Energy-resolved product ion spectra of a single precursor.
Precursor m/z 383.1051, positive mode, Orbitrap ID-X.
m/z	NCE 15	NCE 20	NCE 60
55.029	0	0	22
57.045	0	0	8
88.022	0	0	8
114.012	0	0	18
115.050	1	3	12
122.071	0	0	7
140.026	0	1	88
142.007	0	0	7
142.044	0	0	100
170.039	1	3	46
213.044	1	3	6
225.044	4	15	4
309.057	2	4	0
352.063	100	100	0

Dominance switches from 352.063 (C14H15ClN5O2S+) to 142.044 (C5H8N3S+) across the collision energy range.
Q: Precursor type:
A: [M+H]+
Q: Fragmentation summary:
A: 352.063 C14H15ClN5O2S+; 225.044 C8H9N4O2S+; 170.039 C6H8N3OS+; 142.044 C5H8N3S+; 140.026 C7H7ClN+; 115.050 C4H7N2O2+; 55.029 C2H3N2+
Q: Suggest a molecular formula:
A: C15H19ClN6O2S
Q: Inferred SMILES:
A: CCn1c(CNc2cccc(Cl)c2)nnc1SCC(=O)NC(=O)NC
